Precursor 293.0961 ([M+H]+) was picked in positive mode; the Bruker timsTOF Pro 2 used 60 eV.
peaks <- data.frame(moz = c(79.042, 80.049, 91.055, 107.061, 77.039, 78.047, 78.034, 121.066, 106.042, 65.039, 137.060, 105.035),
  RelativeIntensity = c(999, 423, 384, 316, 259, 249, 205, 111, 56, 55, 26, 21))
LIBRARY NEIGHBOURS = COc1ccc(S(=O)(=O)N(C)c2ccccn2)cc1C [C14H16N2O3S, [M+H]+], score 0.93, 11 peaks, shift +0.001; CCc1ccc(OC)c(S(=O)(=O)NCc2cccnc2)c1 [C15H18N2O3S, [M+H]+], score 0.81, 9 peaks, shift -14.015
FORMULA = C14H16N2O3S
SMILES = COc1ccc(S(=O)(=O)N(C)c2ccccn2)c(C)c1
